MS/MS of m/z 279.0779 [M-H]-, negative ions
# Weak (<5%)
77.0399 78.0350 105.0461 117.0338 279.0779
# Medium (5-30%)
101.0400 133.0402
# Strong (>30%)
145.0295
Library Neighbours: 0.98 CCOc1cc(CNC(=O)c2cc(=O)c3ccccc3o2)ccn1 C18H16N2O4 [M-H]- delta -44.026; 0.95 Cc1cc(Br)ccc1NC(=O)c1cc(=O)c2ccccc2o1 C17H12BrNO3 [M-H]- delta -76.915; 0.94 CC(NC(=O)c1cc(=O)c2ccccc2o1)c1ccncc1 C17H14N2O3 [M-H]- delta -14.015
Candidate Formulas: C16H12N2O3 (+1.4 ppm), C9H17FN4OS2 (+8.6 ppm), C10H17ClN2O5 (+9.2 ppm); 36 CHNOPSFCl formulas within 10 ppm
Formula: C16H12N2O3
Fragments: 145.0295 C9H5O2-; 133.0402 C7H5N2O-; 105.0461 C6H5N2-; 101.0400 C8H5-
Smiles: O=C(NCc1ccncc1)c1cc(=O)c2ccccc2o1
Instrument: Bruker timsTOF Pro 2
Collision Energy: 20/40/60 eV combined
Ccs: 167.8
